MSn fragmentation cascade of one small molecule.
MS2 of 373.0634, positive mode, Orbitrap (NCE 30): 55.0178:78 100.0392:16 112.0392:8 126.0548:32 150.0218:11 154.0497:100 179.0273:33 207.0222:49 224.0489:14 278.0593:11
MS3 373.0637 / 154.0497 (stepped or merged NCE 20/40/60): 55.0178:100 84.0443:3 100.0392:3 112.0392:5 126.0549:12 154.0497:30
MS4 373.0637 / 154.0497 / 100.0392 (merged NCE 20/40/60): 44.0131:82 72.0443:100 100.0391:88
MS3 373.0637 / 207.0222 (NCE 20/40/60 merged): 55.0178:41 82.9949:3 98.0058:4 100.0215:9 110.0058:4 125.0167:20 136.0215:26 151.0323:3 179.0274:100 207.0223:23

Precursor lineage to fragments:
C13H17N4O5S2+, minus C4H10N2O3S gives C9H7N2O2S+
What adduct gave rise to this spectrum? [M+H]+
Anyone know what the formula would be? C13H16N4O5S2
Proposed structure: CS(=O)(=O)NC(=O)CCNC(=O)CCc1nc(-c2ccsc2)no1
